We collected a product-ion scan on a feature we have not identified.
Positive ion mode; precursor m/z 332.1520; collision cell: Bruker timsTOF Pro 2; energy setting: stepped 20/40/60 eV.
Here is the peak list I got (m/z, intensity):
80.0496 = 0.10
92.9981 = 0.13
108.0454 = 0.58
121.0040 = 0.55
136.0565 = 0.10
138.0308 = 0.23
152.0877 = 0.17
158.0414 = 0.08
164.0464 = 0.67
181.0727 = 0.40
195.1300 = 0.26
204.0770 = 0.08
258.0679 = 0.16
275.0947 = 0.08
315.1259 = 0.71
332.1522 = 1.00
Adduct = [M+NH4]+
Neutral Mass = 314.1179
Precursor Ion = C16H19FN5O2+
Fragments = 315.1259 C16H16FN4O2+, 204.0770 C10H10N3O2+, 164.0464 C7H6N3O2+, 158.0414 C10H5FN+, 136.0565 C8H7FN+
Neutral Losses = H3N (ammonia from the adduct) to 315.1259
Formula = C16H15FN4O2
Rdbe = 11
Groups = amide; benzene ring; pyrimidine; aryl fluoride
Smiles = CCc1ncc(NC(=O)C(=O)N2CCc3cccc(F)c32)cn1
Name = N-(2-ethylpyrimidin-5-yl)-2-(7-fluoro-2,3-dihydro-1H-indol-1-yl)-2-oxoacetamide
